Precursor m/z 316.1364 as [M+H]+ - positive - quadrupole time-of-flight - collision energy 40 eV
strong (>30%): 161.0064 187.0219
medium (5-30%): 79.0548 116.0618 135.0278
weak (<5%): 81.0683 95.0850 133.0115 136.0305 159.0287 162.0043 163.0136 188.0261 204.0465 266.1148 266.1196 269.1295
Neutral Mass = 315.1293
Candidate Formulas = C18H21NO2S (-0.6 ppm), C16H15F2N5 (-1.4 ppm), C10H20ClF2N5O2 (+5.6 ppm), C14H17N7S (+8.0 ppm); 40 CHNOPSFCl formulas within 10 ppm
Formula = C18H21NO2S
Fragments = 187.0219 C11H7OS+; 161.0064 C9H5OS+; 95.0850 C7H11+; 81.0683 C6H9+; 79.0548 C6H7+
Smiles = CC1(C)CC(NC(=O)c2cscc2-c2ccccc2)CCO1
